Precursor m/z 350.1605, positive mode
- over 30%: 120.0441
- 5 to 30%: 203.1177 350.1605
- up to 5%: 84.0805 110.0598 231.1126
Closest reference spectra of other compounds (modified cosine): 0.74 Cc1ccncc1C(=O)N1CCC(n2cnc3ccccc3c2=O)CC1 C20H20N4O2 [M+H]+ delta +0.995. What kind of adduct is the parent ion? [M+H]+. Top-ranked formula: C19H19N5O2. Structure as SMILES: Cc1ccc(C(=O)N2CCCCC2c2nc(-c3cccnc3)no2)cn1. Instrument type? Orbitrap ID-X. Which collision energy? NCE 30.
